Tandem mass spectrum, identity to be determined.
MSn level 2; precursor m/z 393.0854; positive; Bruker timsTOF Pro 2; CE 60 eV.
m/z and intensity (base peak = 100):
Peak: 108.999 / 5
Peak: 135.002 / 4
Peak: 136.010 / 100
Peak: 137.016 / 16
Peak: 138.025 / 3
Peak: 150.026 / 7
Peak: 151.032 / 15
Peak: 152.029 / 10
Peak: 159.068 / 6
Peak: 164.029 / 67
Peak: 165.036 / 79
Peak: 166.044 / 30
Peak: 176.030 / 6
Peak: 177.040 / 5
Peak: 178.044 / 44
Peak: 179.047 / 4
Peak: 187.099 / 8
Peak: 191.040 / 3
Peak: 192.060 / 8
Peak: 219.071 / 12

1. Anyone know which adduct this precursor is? [M+H]+
2. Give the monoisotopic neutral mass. 392.0777
3. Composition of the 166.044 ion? C7H8N3S+
4. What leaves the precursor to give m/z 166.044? C10H10FNO2S
5. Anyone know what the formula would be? C17H17FN4O2S2
6. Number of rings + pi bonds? 11
7. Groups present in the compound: aniline nitrogen; sulfonamide; benzene ring; piperazine; thiophene; pyrimidine; aryl fluoride
8. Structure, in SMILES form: Cc1cccc(S(=O)(=O)N2CCN(c3ncnc4ccsc34)CC2)c1F
